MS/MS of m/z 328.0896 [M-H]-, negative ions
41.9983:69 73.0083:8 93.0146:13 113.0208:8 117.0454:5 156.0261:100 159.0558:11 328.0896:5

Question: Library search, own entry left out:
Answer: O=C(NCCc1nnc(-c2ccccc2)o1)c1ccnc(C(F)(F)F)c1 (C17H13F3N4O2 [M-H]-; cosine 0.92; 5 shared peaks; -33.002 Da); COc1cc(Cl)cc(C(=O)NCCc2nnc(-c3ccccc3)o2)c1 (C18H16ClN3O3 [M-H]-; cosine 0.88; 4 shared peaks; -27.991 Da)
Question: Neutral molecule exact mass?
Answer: 329.0976
Question: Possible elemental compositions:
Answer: C17H13F2N3O2 (-2.1 ppm), C10H10F3N9O (+2.5 ppm), C18H17FNO2P (-3.7 ppm), C9H21Cl2N7S (+3.8 ppm); 34 CHNOPSFCl formulas within 5 ppm
Question: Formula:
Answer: C17H13F2N3O2
Question: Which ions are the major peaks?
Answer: 159.0558 C9H7N2O-, 113.0208 C6H3F2-, 93.0146 C6H2F-, 73.0083 C6H-, 41.9983 CNO-
Question: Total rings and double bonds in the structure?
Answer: 12
Question: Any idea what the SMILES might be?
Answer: O=C(NCCc1nnc(-c2ccccc2)o1)c1ccc(F)c(F)c1
Question: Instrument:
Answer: Orbitrap ID-X, MSn scans merged into one pseudo-MS2
Question: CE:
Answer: stepped or merged NCE 15/20/40/60
